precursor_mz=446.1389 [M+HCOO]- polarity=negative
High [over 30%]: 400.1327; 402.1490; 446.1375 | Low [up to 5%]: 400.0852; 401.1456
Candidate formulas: C12H24F5N3O4S (-0.2 ppm), C20H23N3O4S (-0.6 ppm), C14H24N7O3PS (+2.0 ppm), C14H26Cl2FN5O3 (+2.6 ppm), C12H25ClF5N5S (-8.1 ppm); 134 CHNOPSFCl formulas within 10 ppm
Formula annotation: C20H23N3O4S
Peak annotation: 402.1490 C20H24N3O4S-, 400.1327 C20H22N3O4S-
Inferred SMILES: CCCC1(CO)CCN(S(=O)(=O)c2cnc3onc(-c4ccccc4)c3c2)C1
Which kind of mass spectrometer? Bruker timsTOF Pro 2
Collision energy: 20 eV
CCS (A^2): 199.2
